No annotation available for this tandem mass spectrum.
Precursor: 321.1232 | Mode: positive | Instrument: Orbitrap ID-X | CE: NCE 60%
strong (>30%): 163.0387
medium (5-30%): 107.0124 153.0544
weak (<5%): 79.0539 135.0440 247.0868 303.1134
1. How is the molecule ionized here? [M+H]+
2. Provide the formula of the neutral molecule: C19H16N2O3
3. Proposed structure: Cc1ccc2cccc(NC(=O)c3ccc4c(c3)OCCO4)c2n1
